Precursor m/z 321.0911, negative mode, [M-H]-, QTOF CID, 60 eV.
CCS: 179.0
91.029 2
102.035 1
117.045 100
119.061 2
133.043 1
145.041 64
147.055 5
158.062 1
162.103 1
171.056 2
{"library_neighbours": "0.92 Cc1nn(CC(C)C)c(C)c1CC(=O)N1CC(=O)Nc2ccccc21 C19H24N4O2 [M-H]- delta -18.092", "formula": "C15H18N2O4S", "rdbe": "8", "smiles": "CS(=O)(=O)CC1(CC(=O)N2CC(=O)Nc3ccccc32)CC1"}
